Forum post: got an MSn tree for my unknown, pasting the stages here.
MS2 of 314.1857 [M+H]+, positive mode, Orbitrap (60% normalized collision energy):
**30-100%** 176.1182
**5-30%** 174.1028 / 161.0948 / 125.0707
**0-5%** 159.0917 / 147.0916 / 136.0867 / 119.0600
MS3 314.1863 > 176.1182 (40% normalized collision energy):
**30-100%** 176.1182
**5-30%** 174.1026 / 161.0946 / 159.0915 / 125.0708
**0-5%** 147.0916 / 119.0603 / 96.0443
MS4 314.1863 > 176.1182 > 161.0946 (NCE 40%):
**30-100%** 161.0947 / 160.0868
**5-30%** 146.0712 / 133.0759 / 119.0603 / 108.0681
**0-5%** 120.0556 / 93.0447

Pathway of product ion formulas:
C18H24N3O2+ -(C8H10O2)-> C10H14N3+ -(CH3)-> C9H11N3+
Q: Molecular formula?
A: C18H23N3O2
Q: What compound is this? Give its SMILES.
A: COc1ccc(C2CCCN2c2nc(C)cc(C)n2)c(OC)c1
